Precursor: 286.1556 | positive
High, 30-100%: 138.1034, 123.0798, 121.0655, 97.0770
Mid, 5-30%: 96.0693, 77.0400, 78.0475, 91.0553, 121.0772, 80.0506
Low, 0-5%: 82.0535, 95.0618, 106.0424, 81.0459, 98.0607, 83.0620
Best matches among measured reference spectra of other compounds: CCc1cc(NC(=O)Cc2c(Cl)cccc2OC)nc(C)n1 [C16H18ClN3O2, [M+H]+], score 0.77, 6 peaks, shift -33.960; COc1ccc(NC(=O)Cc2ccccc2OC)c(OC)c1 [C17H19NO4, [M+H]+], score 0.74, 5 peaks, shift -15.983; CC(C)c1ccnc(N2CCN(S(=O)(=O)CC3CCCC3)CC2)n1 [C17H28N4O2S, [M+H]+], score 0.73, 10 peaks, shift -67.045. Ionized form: [M+H]+. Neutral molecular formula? C16H19N3O2. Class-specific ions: 121.0655 = methoxybenzyl; 91.0553 = benzyl/tropylium; 77.0400 = phenyl. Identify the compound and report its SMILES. CCc1cc(NC(=O)Cc2ccc(OC)cc2)nc(C)n1. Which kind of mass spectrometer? Bruker timsTOF Pro 2. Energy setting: 60 eV. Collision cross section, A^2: 174.0.
